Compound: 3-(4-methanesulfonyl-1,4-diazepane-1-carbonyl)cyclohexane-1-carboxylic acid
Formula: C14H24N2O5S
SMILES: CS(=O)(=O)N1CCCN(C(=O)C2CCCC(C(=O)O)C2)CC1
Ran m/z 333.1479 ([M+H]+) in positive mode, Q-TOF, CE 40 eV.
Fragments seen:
79.056 ... 47, 81.071 ... 460, 101.108 ... 195, 109.066 ... 133, 127.078 ... 68, 179.086 ... 999, 287.143 ... 77, 315.138 ... 87
